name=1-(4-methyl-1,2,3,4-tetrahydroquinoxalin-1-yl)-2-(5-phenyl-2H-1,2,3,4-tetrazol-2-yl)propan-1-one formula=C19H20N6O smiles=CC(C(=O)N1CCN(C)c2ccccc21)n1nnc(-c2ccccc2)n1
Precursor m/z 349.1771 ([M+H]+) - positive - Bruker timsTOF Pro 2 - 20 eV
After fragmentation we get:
104.050,5 C7H6N+ | 145.076,27 C9H9N2+ | 147.092,57 C9H11N2+ | 149.105,2 | 158.097,2 C11H12N+ | 159.092,59 C10H11N2+ | 175.123,4 C11H15N2+ | 187.086,3 C11H11N2O+ | 187.123,100 C12H15N2+ | 190.133,3 | 200.118,3 | 201.103,9 C12H13N2O+ | 203.118,32 C12H15N2O+ | 216.113,7 | 218.129,89 | 250.133,9 | 251.138,4 | 293.176,16 | 321.171,34 | 349.177,11 C19H21N6O+.
CCS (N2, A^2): 180.3
